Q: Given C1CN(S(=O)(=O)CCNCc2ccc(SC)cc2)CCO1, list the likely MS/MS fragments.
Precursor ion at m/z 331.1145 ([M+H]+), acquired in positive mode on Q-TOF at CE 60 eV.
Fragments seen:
78.0466  5% = C6H6+; 121.0111  24% = C7H5S+; 122.0188  90% = C7H6S+; 137.0424  100% = C8H9S+
Ion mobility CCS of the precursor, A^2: 258.2
